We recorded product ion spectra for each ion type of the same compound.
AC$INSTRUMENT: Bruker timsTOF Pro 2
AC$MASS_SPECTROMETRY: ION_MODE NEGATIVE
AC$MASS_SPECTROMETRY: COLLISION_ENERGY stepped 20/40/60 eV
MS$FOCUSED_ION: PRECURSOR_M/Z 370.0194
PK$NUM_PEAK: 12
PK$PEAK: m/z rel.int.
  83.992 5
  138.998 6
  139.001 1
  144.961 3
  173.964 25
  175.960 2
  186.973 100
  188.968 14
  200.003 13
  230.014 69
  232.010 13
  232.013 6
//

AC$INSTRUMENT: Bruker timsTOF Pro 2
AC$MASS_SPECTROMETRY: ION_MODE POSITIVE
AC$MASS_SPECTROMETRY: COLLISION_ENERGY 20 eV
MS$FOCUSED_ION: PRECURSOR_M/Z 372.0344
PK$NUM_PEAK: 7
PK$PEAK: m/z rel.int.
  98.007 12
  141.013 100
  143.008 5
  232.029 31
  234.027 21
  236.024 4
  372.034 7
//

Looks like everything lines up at 371.0267 from 370.0194 as [M-H]-; 371.0271 from 372.0344 as [M+H]+ neutral.
1. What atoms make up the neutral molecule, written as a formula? C15H15Cl2N3O2S
2. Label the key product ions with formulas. from the [M+H]+ precursor, 232.029 C10H12Cl2NO+; 141.013 C5H5N2OS+; 98.007 C4H4NS+
3. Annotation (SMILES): C(=O)(NCc1nccs1)N1CCOC(c2ccc(Cl)c(Cl)c2)C1
